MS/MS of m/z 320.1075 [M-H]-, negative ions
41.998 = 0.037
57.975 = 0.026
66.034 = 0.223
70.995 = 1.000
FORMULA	C15H19N3O3S
PRECURSOR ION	C15H18N3O3S-
FRAGMENTS	41.998 CNO-
DIAGNOSTIC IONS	41.998 = cyanate
SMILES	CCC(C)C(NC(=O)c1sc(-n2cccc2)nc1C)C(=O)O
NAME	EiM08-09946
INSTRUMENT	Orbitrap ID-X
COLLISION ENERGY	NCE 60
